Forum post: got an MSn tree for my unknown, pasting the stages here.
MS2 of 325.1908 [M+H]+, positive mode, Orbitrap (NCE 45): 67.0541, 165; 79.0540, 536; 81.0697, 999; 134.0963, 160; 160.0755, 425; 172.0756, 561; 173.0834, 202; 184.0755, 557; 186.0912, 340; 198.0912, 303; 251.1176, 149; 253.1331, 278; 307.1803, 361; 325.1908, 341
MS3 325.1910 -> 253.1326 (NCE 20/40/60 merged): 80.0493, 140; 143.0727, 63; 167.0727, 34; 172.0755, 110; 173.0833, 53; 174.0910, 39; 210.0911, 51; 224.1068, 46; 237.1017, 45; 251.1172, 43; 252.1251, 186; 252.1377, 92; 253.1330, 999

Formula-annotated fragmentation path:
C20H25N2O2+ -(C4H8O)-> C16H17N2O+
What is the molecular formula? C20H24N2O2. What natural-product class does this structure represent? Alkaloids; Tryptophan alkaloids. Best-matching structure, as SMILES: C=CC1CN2CCC1CC2C(O)c1ccnc2ccc(OC)cc12. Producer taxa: Cinchona calisaya, Cinchona pubescens, among others.
